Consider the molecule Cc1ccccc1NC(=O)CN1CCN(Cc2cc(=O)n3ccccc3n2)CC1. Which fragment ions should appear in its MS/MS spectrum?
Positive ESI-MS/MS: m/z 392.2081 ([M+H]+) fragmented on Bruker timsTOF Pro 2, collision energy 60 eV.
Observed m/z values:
Peak: 70.0651 / 0.072 <C4H8N+>
Peak: 78.0340 / 0.124 <C5H4N+>
Peak: 83.0604 / 0.167 <C4H7N2+>
Peak: 97.0762 / 0.317 <C5H9N2+>
Peak: 98.0841 / 0.660 <C5H10N2+>
Peak: 105.0451 / 0.185 <C6H5N2+>
Peak: 111.0921 / 0.096 <C6H11N2+>
Peak: 120.0809 / 0.122 <C8H10N+>
Peak: 131.0609 / 1.000 <C8H7N2+>
Peak: 133.0765 / 0.089 <C8H9N2+>
Peak: 135.0917 / 0.176 <C8H11N2+>
Peak: 145.0767 / 0.104 <C9H9N2+>
Peak: 155.0609 / 0.083 <C10H7N2+>
Peak: 157.0764 / 0.064 <C10H9N2+>
Peak: 158.0713 / 0.093 <C9H8N3+>
Peak: 159.0556 / 0.863 <C9H7N2O+>
Peak: 163.0861 / 0.083 <C9H11N2O+>
Peak: 172.0872 / 0.095 <C10H10N3+>
Peak: 183.0551 / 0.077 <C11H7N2O+>
Peak: 214.0981 / 0.086 <C12H12N3O+>
CCS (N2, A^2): 199.7
